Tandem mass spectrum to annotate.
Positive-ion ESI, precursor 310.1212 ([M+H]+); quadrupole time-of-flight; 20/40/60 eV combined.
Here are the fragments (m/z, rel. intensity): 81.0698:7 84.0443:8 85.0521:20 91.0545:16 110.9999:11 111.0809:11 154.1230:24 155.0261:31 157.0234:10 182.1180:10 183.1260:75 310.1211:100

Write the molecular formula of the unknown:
C16H20ClNO3
Functional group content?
amide; benzene ring; aryl chloride
Top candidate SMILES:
CC(Oc1cccc(Cl)c1)C(=O)N1CC2(CCOCC2)C1
